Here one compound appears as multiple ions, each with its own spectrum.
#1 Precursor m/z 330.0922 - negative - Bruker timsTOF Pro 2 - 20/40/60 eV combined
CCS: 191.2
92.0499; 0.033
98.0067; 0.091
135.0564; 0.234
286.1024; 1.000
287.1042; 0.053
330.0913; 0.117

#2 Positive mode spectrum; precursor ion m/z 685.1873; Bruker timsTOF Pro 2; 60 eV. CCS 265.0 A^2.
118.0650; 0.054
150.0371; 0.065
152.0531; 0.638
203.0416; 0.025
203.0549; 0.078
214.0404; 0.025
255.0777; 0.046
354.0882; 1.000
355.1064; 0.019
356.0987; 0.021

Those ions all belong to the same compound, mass 331.0995 from 330.0922 as [M-H]-, 331.0990 from 685.1873 as [2M+Na]+.
formula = C16H17N3O3S
fragments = from the [M-H]- precursor, 286.1024 C15H16N3OS-; 135.0564 C7H7N2O-; 98.0067 C4H4NS-; 92.0499 C6H6N-
smiles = C(NC(=O)c1ccc(C(=O)O)c(C)n1)(c1ncc(C)s1)C1CC1
